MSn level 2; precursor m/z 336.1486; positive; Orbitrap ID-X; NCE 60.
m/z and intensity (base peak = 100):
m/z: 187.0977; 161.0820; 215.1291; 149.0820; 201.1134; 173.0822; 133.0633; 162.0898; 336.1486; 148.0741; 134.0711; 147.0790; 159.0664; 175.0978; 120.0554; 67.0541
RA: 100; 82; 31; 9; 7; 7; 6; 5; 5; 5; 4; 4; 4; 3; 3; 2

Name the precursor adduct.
[M+H]+
Empirical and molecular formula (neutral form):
C15H21N5O2S
Which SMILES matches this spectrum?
Cn1c(N2CCCC(NS(=O)(=O)C3CC3)C2)nc2cccnc21
